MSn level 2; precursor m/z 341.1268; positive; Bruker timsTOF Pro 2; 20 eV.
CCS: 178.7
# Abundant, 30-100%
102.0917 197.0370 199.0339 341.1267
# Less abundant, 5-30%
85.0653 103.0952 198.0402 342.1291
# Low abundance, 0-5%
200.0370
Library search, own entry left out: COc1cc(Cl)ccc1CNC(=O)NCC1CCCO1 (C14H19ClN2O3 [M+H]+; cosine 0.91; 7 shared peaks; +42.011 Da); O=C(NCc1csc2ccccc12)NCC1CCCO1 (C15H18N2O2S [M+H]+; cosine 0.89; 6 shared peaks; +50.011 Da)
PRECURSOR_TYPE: [M+H]+
Candidate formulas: C16H21ClN2O4 (+1.6 ppm), C13H22ClFN2O5 (-1.8 ppm), C14H18ClFN6O (-5.7 ppm), C17H19F3N2S (-7.6 ppm), C13H25ClN2O4S (-8.3 ppm); 70 CHNOPSFCl formulas within 10 ppm
Which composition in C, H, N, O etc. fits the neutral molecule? C16H21ClN2O4
Note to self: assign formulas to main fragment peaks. 197.0370 C10H10ClO2+; 102.0917 C5H12NO+; 85.0653 C5H9O+
Functional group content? urea, benzene ring, aryl chloride
Any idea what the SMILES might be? O=C(NCc1cc(Cl)c2c(c1)OCCCO2)NCC1CCOC1
